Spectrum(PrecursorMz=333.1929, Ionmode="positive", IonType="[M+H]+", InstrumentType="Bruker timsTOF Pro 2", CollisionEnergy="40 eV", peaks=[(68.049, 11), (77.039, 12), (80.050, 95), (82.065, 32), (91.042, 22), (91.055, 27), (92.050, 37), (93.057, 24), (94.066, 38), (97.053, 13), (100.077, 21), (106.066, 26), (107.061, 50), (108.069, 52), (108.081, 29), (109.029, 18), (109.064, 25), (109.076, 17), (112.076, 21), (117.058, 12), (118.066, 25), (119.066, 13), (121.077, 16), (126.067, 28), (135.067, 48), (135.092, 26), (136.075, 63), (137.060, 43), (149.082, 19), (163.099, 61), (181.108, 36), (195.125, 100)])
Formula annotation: C17H24N4O3
MS2 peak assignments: 195.125 C9H15N4O+, 136.075 C8H10NO+, 80.050 C5H6N+
Any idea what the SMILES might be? CCOc1ccccc1OCCN1CC(OC)C(c2c[nH]nn2)C1
